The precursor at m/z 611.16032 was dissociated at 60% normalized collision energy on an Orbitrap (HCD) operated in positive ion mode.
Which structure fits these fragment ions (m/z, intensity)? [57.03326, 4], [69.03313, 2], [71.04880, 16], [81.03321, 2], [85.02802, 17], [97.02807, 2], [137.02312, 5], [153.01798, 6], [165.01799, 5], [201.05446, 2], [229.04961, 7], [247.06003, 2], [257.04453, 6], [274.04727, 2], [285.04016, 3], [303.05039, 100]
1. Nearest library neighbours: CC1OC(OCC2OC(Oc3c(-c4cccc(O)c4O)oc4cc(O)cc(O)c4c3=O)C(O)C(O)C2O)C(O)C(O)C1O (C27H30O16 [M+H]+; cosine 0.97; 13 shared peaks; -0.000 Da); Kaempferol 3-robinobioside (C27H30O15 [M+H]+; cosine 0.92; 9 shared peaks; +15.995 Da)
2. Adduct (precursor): [M+H]+
3. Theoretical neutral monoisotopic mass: 610.1534
4. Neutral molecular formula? C27H30O16
5. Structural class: Flavonoids / Flavonoid glycosides
6. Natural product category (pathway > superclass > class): Shikimates and Phenylpropanoids > Flavonoids
7. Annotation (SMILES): CC1OC(OCC2OC(Oc3c(-c4ccc(O)c(O)c4)oc4cc(O)cc(O)c4c3=O)C(O)C(O)C2O)C(O)C(O)C1O
8. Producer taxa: Hypericum perforatum, Styphnolobium japonicum, Vitis vinifera, Ginkgo biloba, among others
